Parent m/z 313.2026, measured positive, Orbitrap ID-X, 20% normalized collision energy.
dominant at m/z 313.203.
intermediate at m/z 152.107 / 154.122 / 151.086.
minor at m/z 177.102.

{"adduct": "[M+NH4]+", "neutral_mass": "295.1685", "precursor_ion": "C18H25N4O+", "fragments": "177.102 C10H13N2O+; 151.086 C8H11N2O+", "formula": "C18H21N3O", "rdbe": "10", "groups": "amide, aniline nitrogen, benzene ring", "smiles": "CCc1[nH]ccc1C(=O)N1CCN(C2CC2)c2ccccc21"}
